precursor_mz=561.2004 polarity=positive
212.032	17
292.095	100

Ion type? [2M+Na]+. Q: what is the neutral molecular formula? C16H15NO3. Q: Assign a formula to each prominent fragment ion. 292.095 C16H15NNaO3+, 212.032 C10H7NNaO3+. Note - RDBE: 10. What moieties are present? ester; benzene ring. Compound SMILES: C1CC1(OC(=O)c1coc(-c2ccccc2)n1)C1CC1. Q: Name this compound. [1,1'-bi(cyclopropane)]-1-yl 2-phenyl-1,3-oxazole-4-carboxylate. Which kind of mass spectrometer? Bruker timsTOF Pro 2. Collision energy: 20/40/60 eV combined. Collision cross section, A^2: 235.5.
